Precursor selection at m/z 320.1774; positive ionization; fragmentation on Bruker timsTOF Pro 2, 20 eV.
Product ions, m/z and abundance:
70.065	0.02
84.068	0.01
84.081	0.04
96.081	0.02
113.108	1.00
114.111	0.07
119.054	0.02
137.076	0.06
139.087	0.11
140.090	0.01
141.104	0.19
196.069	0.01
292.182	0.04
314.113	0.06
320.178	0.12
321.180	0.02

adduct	[M+H]+
formula	C17H22FN3O2
groups	lactam; urea; benzene ring; piperazine; aryl fluoride
smiles	N(CCc1ccc(F)cc1C)C(=O)N1CCN(C2CC2)C(=O)C1
